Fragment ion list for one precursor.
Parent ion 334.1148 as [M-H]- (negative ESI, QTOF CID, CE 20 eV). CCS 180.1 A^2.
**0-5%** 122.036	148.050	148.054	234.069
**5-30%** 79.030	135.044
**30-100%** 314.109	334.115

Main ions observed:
314.109 C15H16N5OS-, 234.069 C11H12N3OS-, 135.044 C6H5N3O-, 79.030 C4H3N2-
Neutral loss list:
FH (hydrogen fluoride) to 314.109
Determine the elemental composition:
C15H18FN5OS
functional_groups:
amide, tertiary amine, pyrrolidine, thiazole
Structure, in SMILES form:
Cc1nc(CN2CC(F)CC2CNC(=O)c2ccnnc2)cs1
